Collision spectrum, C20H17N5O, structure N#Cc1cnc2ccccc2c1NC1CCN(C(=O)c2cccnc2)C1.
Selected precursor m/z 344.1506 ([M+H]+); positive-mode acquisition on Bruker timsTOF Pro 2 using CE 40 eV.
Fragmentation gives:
78.0348:33[C5H4N+] 106.0293:100[C6H4NO+] 155.0611:3[C10H7N2+] 170.0720:51[C10H8N3+] 175.0873:16[C10H11N2O+] 194.0845:2[C13H10N2+] 220.0876:3[C14H10N3+] 222.1034:2[C14H12N3+] 327.1242:3[C20H15N4O+]
